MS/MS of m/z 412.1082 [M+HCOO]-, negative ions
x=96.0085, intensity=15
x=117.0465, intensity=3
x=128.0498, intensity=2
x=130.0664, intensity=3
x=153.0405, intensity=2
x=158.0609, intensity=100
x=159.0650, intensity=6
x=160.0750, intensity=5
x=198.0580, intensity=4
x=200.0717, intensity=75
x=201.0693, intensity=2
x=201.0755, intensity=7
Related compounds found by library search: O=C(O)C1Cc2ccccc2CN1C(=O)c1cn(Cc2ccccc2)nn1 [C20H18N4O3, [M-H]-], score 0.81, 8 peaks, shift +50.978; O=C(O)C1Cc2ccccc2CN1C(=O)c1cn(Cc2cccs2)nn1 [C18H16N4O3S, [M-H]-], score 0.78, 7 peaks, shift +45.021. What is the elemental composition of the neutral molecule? C18H17N5O2S. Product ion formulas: 160.0750 C10H10NO-; 158.0609 C10H8NO-; 96.0085 C4H2NO2-. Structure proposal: NC(=O)C1Cc2ccccc2CN1C(=O)c1cn(Cc2cccs2)nn1. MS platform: Bruker timsTOF Pro 2. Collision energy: 60 eV. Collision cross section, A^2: 196.0.
